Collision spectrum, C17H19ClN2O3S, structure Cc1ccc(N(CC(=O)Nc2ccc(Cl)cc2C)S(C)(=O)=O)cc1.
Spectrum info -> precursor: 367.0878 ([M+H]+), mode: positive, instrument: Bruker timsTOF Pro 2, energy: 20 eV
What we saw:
**above 30% of base peak** 120.081 [C8H10N+], 288.102
**5-30%** 198.058 [C9H12NO2S+]
CCS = 179.1
